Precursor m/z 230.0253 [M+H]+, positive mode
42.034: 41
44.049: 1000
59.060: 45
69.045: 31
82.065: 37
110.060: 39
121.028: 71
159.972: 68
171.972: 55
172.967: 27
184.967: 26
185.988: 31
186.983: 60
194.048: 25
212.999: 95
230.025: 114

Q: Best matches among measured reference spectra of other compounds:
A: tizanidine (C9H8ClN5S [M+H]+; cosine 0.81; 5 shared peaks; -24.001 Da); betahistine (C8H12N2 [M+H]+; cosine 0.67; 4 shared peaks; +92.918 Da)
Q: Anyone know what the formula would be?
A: C9H9Cl2N3
Q: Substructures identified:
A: aniline nitrogen; guanidine; benzene ring; aryl chloride
Q: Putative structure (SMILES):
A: Clc1cccc(Cl)c1NC1=NCCN1
Q: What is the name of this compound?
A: clonidine
Q: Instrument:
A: Orbitrap ID-X
Q: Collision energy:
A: NCE 60
